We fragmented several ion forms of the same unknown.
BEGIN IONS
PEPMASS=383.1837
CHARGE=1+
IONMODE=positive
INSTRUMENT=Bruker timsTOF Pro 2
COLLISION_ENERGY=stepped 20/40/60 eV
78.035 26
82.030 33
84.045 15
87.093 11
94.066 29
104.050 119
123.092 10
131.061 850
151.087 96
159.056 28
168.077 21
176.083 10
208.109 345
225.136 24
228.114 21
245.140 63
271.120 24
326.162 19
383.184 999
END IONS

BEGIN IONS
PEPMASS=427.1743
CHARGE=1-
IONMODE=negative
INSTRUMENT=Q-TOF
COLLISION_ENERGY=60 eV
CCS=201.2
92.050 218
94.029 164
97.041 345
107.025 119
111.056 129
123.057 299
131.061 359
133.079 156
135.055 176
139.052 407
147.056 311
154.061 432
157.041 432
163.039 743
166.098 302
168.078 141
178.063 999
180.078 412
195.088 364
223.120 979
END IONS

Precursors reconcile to 382.1764 from 383.1837 as [M+H]+; 382.1761 from 427.1743 as [M+HCOO]-.
Question: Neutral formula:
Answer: C19H22N6O3
Question: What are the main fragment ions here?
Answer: from the [M+HCOO]- precursor, 223.120 C10H15N4O2-; 180.078 C8H10N3O2-; 178.063 C8H8N3O2-; 157.041 C9H5N2O-; 139.052 C6H7N2O2-
Question: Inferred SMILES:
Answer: Cn1c(N2CCC(NC(=O)Cc3cnn4ccccc34)C2)cc(=O)n(C)c1=O
